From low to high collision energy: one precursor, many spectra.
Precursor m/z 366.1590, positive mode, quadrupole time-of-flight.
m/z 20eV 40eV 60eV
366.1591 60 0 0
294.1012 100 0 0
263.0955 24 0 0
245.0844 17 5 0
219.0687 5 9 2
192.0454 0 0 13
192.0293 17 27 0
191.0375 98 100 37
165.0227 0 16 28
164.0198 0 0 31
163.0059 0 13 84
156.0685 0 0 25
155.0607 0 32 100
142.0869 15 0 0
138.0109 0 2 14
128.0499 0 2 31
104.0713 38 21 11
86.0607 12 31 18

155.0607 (C10H7N2+) becomes the base peak at high energy, while 294.1012 (C14H17ClN3O2+) holds that role at low energy.
Which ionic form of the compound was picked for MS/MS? [M+H]+
Peak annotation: 294.1012 C14H17ClN3O2+, 263.0955 C14H16ClN2O+, 245.0844 C14H14ClN2+, 191.0375 C10H8ClN2+, 165.0227 C8H6ClN2+, 163.0059 C8H4ClN2+, 156.0685 C10H8N2+, 155.0607 C10H7N2+
What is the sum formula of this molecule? C18H24ClN3O3
Q: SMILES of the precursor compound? CN(C)C(=O)COCC1CN(c2c(Cl)cccc2C#N)CC(C)(C)O1
